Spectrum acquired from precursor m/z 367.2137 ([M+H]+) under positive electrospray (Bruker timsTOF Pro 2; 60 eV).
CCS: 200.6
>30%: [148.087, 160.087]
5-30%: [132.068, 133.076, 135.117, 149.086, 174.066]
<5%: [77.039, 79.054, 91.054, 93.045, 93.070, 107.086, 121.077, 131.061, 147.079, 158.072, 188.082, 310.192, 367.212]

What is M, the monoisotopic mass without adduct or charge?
366.2056
What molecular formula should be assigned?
C21H26N4O2
Total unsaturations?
11
Notes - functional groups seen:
amide; pyridine; imidazole
Predicted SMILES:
C(=O)(NCC(=O)Nc1ccc2nc(C)cn2c1)C12CC3CC(CC(C3)C1)C2
Compound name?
2-[(adamantan-1-yl)formamido]-N-{2-methylimidazo[1,2-a]pyridin-6-yl}acetamide
